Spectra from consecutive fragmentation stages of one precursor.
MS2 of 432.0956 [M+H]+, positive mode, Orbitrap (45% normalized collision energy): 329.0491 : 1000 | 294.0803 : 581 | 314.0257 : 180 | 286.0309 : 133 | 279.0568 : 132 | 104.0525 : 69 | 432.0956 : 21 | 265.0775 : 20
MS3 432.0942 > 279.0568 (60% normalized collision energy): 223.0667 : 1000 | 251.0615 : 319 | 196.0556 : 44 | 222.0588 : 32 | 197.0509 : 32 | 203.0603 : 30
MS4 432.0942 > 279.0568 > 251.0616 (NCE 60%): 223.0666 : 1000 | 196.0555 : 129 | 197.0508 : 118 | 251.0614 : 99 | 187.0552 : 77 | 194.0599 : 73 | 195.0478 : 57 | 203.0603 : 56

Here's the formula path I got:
C21H20ClFN3O2S+ -(C5H12ClNS)-> C16H8FN2O2+ -(CO)-> C15H8FN2O+
Proposed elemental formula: C21H19ClFN3O2S. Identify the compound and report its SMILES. N(c1ccc(OC)c(Cl)c1)c1c(C(=O)N2CCSCC2)cnc2ccc(F)cc12.
